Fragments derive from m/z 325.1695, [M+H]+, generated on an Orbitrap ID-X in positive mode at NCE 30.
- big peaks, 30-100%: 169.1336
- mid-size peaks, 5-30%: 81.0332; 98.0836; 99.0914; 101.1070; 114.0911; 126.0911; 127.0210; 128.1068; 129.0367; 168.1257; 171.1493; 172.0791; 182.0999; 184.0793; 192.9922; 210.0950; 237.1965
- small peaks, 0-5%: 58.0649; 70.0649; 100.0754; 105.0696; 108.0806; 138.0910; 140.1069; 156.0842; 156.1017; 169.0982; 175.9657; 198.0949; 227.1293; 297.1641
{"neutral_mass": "324.1620", "precursor_ion": "C15H25N4O2S+", "fragments": "169.1336 C9H17N2O+, 126.0911 C7H12NO+, 98.0836 C5H10N2+", "formula": "C15H24N4O2S", "rdbe": "6", "groups": "amide; tertiary amine", "smiles": "CCCc1nnsc1C(=O)N1CCCN(C2CCOC2)CC1"}
